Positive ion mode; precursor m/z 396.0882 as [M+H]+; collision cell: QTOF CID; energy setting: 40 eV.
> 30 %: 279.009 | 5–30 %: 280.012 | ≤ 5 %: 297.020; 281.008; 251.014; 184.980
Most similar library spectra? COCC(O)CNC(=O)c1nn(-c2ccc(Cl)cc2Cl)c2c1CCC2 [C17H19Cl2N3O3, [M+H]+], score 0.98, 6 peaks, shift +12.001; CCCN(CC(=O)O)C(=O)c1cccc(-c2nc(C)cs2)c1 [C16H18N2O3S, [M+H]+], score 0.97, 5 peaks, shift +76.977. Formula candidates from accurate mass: C12H16F3N7OS2 (-0.2 ppm), C18H19Cl2N3O3 (+1.5 ppm), C15H18N5O4PS (-2.0 ppm), C10H21F3N5O2PS2 (-4.3 ppm); 172 CHNOPSFCl formulas within 10 ppm. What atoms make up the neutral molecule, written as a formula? C18H19Cl2N3O3. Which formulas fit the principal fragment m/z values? 279.009 C13H9Cl2N2O+. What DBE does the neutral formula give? 10. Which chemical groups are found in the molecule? amide; alcohol; benzene ring; pyrazole; aryl chloride. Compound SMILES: CN(C(=O)c1nn(-c2ccc(Cl)cc2Cl)c2c1CCC2)C1COCC1O.
